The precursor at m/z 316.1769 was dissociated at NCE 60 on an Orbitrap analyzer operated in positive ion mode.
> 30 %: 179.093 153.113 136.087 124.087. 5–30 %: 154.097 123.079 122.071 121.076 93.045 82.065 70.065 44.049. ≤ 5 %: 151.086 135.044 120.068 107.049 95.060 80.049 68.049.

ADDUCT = [M+H]+
NEUTRAL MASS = 315.1695
FRAGMENTS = 153.113 C7H13N4+; 136.087 C7H10N3+; 124.087 C6H10N3+
FORMULA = C16H21N5O2
GROUPS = methoxy; aniline nitrogen; urea; benzene ring; pyrimidine
SMILES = COc1ccc(NC(=O)NCc2nccc(N(C)C)n2)c(C)c1
